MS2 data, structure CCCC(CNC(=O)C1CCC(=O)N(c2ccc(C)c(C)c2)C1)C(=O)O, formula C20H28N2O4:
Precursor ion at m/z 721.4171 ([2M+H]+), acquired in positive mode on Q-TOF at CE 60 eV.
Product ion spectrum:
134.097 999 C9H12N+
182.117 36 C10H16NO2+
210.113 96 C11H16NO3+
228.124 111 C11H18NO4+
361.213 323 C20H29N2O4+
CCS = 269.2
